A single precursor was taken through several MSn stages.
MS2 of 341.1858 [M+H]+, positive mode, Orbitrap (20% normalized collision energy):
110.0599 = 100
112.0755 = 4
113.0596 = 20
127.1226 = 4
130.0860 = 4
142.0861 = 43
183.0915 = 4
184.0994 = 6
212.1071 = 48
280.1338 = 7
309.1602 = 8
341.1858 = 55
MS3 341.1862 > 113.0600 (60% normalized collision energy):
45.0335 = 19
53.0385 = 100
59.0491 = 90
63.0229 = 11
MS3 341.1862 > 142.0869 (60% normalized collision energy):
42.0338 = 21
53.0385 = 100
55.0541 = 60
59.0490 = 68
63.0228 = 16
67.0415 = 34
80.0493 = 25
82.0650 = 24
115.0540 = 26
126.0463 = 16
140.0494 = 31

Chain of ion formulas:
C20H25N2O3+ -(C14H16N2O)-> C6H9O2+
C20H25N2O3+ -(C13H13NO)-> C7H12NO2+
FORMULA	C20H24N2O3
SMILES	COCC1(C(=O)Nc2ccc(Oc3ccc(C)cc3)cc2)CCNC1
